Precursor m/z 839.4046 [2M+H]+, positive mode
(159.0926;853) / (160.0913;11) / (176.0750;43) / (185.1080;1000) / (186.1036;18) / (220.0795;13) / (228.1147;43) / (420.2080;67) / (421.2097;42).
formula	C20H29N5O3S
fragments	228.1147 C13H14N3O+; 185.1080 C12H13N2+; 176.0750 C7H14NO2S+; 159.0926 C10H11N2+
smiles	CCS(=O)(=O)N1CCC(NC(=O)NC(C)c2cnn(-c3ccccc3)c2C)CC1
instrument	Bruker timsTOF Pro 2
collision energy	60 eV
ccs	275.0
